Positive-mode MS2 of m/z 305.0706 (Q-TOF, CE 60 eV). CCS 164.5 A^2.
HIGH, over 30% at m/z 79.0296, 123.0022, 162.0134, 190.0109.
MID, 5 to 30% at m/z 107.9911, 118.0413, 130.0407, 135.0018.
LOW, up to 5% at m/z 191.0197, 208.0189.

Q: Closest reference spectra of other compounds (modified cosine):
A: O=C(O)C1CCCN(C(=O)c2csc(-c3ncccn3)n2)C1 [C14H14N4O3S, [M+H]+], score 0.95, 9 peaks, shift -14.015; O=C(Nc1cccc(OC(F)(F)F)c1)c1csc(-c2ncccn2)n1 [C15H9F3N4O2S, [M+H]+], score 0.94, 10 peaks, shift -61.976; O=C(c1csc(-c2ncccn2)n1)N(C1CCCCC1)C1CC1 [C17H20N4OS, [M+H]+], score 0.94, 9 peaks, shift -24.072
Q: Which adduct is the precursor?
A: [M+H]+
Q: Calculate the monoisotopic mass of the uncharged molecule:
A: 304.0630
Q: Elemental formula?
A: C13H12N4O3S
Q: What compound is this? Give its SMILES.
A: O=C(O)C1CCCN1C(=O)c1csc(-c2ncccn2)n1
